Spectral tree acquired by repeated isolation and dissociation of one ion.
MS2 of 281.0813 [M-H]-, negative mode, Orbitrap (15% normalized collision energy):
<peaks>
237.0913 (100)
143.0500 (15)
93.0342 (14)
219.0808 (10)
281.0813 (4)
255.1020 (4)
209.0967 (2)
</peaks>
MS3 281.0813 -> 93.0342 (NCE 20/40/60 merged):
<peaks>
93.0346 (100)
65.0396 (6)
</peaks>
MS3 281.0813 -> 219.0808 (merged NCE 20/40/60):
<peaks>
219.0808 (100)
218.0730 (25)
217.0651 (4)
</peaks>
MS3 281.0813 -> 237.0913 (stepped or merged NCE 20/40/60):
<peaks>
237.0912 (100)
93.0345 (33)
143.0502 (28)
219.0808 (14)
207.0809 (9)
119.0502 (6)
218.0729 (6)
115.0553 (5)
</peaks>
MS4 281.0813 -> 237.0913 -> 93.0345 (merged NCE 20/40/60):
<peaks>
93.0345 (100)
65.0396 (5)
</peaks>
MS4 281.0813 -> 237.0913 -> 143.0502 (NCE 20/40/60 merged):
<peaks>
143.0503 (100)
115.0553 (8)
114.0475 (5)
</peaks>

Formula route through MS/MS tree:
C17H13O4- -(C11H8O3)-> C6H5O-
C17H13O4- -(CH2O3)-> C16H11O-
C17H13O4- -(CO2)-> C16H13O2- -(C10H8O)-> C6H5O-
C17H13O4- -(CO2)-> C16H13O2- -(C6H6O)-> C10H7O-
Question: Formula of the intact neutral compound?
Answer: C17H14O4
Question: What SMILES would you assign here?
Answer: O=C1OC(c2ccc(O)cc2)C(O)=C1Cc1ccccc1
